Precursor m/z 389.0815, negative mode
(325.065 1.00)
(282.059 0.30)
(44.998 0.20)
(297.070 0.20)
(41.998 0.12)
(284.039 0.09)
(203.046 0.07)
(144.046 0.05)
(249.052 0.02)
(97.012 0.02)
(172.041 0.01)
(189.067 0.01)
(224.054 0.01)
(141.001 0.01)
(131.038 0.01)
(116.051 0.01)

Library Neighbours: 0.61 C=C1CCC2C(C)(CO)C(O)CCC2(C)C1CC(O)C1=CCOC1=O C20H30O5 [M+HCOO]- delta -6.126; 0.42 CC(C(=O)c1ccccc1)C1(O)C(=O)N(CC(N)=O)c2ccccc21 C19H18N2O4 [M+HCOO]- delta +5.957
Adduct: [M+HCOO]-
Candidate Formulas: C17H16N2O4S (+0.6 ppm), C17H13F5O2 (-0.8 ppm), C10H22ClN4O3PS (-1.7 ppm), C14H20ClF3O2S (+2.4 ppm), C20H12F4O (+2.5 ppm); 52 CHNOPSFCl formulas within 5 ppm
Formula: C17H16N2O4S
Precursor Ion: C18H17N2O6S-
Fragments: 325.065 C17H13N2O3S-; 297.070 C16H13N2O2S-; 284.039 C15H10NO3S-; 282.059 C16H12NO2S-; 41.998 CNO-
Smiles: Cc1ccc(C(=O)CC2(O)C(=O)N(CC(N)=O)c3ccccc32)s1
Instrument: Orbitrap ID-X
Collision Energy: NCE 15%
